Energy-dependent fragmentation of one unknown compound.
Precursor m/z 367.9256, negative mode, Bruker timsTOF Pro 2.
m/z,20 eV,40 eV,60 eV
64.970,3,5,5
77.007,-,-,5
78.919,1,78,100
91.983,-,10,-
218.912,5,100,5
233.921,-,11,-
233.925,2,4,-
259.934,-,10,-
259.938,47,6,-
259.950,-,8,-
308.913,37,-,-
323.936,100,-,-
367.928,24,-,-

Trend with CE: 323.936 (C9H11BrNO3S2-) dominant early, 78.919 (Br-) dominant late.
Adduct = [M-H]-
Fragments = 323.936 C9H11BrNO3S2-; 308.913 C8H8BrNO3S2-; 259.938 C8H7BrNO2S-; 218.912 C6H4BrO2S-; 78.919 Br-
Formula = C10H12BrNO5S2
Smiles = CS(=O)CCNS(=O)(=O)c1cc(Br)cc(C(=O)O)c1
